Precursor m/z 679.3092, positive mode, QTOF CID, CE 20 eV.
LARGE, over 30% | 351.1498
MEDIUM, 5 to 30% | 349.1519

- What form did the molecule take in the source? [2M+Na]+
- what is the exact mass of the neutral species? 328.1598
- Write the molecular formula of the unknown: C16H22F2N2O3
- Ion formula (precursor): C32H44F4N4NaO6+
